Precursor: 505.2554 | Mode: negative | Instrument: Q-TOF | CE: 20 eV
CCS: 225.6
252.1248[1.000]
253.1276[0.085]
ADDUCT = [2M-H]-
FORMULA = C13H19NO4
